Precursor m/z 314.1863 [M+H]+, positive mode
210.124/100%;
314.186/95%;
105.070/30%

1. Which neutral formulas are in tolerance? C18H23N3O2 (0.0 ppm), C11H23N9S (-2.2 ppm), C15H24FN3O3 (-3.7 ppm); 13 CHNOPSFCl formulas within 5 ppm
2. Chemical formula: C18H23N3O2
3. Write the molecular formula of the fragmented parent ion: C18H24N3O2+
4. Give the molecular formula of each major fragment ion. 210.124 C10H16N3O2+, 105.070 C8H9+
5. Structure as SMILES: COCc1cc(=O)n(Cc2ccccc2C)c(N2CCCC2)n1
6. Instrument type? Orbitrap ID-X
7. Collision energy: NCE 20
